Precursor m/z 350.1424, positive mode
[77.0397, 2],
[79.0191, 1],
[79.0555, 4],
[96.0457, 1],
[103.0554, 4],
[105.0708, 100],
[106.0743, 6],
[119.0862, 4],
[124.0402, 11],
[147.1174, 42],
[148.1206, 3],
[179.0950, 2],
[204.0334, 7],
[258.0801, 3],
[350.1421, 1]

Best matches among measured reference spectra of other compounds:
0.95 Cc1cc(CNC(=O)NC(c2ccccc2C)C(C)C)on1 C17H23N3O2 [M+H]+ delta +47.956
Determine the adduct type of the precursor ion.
[M+H]+
Candidate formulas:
C18H23NO4S (+1.0 ppm), C14H23NO9 (-6.2 ppm), C22H15N5 (+6.8 ppm), C18H24ClN3S (-8.1 ppm); 62 CHNOPSFCl formulas within 10 ppm
Based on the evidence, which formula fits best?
C18H23NO4S
Assigned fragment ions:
204.0334 C7H10NO4S+, 147.1174 C11H15+, 124.0402 C6H6NO2+, 105.0708 C8H9+, 79.0555 C6H7+
Give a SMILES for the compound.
Cc1ccccc1C(NC(=O)c1ccc(CS(C)(=O)=O)o1)C(C)C
Q: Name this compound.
5-(methanesulfonylmethyl)-N-[2-methyl-1-(2-methylphenyl)propyl]furan-2-carboxamide
MS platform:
Bruker timsTOF Pro 2
Energy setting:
stepped 20/40/60 eV
CCS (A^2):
181.3
